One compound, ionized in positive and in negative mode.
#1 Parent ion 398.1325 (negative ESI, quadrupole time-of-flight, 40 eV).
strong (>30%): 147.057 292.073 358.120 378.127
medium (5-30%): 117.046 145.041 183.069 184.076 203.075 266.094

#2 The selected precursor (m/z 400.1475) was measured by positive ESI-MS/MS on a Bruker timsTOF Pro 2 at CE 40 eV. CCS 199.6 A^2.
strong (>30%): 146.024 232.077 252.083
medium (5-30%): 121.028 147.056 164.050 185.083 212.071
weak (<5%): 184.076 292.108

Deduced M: 399.1398 from 398.1325 as [M-H]-, 399.1402 from 400.1475 as [M+H]+.
Write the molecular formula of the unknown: C21H19F2N3O3. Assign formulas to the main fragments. from the [M-H]- precursor, 378.127 C21H17FN3O3-; 358.120 C21H16N3O3-; 292.073 C16H10N3O3-; 147.057 C8H7N2O-; 145.041 C8H5N2O-. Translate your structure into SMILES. CC(F)(F)C1(C(=O)Nc2ccc(C(=O)N3CC(=O)Nc4ccccc43)cc2)CC1.
